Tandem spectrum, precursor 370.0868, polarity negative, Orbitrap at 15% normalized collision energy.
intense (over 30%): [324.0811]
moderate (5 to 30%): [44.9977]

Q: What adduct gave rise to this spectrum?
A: [M+HCOO]-
Q: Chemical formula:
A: C17H15N3O2S
Q: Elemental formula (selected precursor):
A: C18H16N3O4S-
Q: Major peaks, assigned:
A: 324.0811 C17H14N3O2S-
Q: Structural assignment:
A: COc1ccc(C(=O)NCc2ccnc(-c3cccs3)c2)cn1
